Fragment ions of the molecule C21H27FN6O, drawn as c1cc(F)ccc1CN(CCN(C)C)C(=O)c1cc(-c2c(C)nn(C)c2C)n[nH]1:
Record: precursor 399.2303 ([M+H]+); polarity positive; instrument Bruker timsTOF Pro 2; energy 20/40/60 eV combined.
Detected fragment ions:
> 83.0307   4
> 109.0459   76 "C7H6F+"
> 202.1100   3
> 203.0953   3 "C10H11N4O+"
> 246.1360   4 "C12H16N5O+"
> 354.1739   100 "C19H21FN5O+"
> 399.2321   26 "C21H28FN6O+"
